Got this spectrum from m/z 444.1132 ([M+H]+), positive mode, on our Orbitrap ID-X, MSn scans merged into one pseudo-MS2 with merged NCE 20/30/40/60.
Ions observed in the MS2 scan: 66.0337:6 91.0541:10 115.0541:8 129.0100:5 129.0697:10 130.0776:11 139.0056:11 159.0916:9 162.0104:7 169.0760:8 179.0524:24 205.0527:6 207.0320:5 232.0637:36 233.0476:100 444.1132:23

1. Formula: C22H22ClN3O3S
2. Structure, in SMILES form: O=c1ccc(-c2ccc(Cl)cc2)nn1CCNS(=O)(=O)c1ccc2c(c1)CCCC2
